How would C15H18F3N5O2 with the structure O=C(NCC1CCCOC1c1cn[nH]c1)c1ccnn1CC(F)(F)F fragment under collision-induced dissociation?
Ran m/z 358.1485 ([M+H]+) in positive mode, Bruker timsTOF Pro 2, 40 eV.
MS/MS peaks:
# MZ | Int.
177.0282 | 60
165.1031 | 11
157.0219 | 8
153.1030 | 100
147.0924 | 18
135.0927 | 17
121.0768 | 67
107.0613 | 12
97.0658 | 6
94.0661 | 16
81.0467 | 34
